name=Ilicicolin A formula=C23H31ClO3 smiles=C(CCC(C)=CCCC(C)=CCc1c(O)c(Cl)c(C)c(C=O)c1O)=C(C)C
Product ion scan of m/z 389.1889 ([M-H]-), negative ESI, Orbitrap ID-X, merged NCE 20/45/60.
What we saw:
389.1865:999 <C23H30ClO3->, 201.0551:351 <C12H9O3->, 197.0005:263 <C9H6ClO3->, 216.0784:188 <C13H12O3->, 215.0706:105 <C13H11O3->, 251.0469:96 <C13H12ClO3->, 209.0005:75, 187.0760:59 <C12H11O2->, 173.0606:56 <C11H9O2->, 187.0397:43 <C11H7O3->, 252.0546:38 <C13H13ClO3->, 198.0083:29 <C9H7ClO3->, 237.0315:26 <C12H10ClO3->, 169.0061:23 <C8H6ClO2->, 174.0320:22
